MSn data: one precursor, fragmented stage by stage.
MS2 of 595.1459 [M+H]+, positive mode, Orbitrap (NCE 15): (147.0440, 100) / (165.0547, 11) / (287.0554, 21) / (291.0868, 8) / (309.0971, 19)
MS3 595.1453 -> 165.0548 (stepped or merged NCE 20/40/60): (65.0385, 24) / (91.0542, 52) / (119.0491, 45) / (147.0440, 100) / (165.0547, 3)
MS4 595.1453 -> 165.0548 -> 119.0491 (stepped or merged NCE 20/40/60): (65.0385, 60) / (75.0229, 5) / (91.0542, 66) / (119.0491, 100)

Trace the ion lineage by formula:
C30H27O13+ -(C21H18O10)-> C9H9O3+ -(CH2O2)-> C8H7O+
{"formula": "C30H26O13", "class": "Phenylpropanoids and polyketides > Flavonoids > Flavonoid glycosides", "smiles": "O=C(C=Cc1ccc(O)cc1)OCC1OC(Oc2c(-c3ccc(O)cc3)oc3cc(O)cc(O)c3c2=O)C(O)C(O)C1O", "name": "Tiliroside", "reported_from": "Quercus ilex, Phlomoides spectabilis, among others"}
